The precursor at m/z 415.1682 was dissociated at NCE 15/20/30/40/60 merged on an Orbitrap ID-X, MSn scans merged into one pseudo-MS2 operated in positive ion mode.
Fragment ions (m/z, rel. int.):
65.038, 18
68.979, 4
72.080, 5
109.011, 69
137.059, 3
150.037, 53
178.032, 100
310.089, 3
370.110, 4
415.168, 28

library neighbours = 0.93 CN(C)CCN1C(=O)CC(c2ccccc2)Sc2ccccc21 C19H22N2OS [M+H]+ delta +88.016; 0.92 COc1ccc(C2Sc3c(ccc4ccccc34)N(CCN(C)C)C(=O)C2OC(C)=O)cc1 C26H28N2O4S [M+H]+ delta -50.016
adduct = [M+H]+
formula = C22H26N2O4S
fragments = 178.032 C9H8NOS+; 150.037 C8H8NS+; 109.011 C6H5S+; 72.080 C4H10N+; 65.038 C5H5+
name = diltiazem
smiles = COc1ccc(C2Sc3ccccc3N(CCN(C)C)C(=O)C2OC(C)=O)cc1
